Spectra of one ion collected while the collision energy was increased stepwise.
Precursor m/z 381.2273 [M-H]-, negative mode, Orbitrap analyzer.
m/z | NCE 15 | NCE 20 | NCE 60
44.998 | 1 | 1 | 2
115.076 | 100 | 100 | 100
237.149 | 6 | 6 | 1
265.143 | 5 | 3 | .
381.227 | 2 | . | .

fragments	115.076 C6H11O2-
formula	C21H34O6
smiles	O1CC2=CC(OC(=O)CCCCC)C3C(C)(C)CCC(O)C3(C)C2(O)C1O
